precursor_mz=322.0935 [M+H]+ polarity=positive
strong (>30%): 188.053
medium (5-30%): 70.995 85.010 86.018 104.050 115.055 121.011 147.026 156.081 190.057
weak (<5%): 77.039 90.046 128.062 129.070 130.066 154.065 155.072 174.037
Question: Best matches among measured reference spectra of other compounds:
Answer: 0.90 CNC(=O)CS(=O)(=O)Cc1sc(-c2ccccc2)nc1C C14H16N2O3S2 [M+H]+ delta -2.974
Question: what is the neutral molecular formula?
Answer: C16H19NO2S2
Question: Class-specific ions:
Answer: 77.039 = phenyl
Question: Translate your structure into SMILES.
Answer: C1CCCC1S(=O)(=O)Cc1sc(-c2ccccc2)nc1C
Question: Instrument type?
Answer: Bruker timsTOF Pro 2
Question: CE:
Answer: 60 eV
Question: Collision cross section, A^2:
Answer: 176.6
